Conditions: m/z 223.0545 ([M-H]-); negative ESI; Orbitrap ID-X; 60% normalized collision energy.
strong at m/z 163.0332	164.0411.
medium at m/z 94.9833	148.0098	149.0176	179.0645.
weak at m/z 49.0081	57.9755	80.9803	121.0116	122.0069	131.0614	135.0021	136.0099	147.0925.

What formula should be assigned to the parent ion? C10H11N2O2S-. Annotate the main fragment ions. 164.0411 C8H8N2S-; 163.0332 C8H7N2S-; 149.0176 C7H5N2S-. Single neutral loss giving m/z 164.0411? C2H3O2. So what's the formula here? C10H12N2O2S. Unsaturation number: 6. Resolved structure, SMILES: CC(C)c1nn(C)c2sc(C(=O)O)cc12.
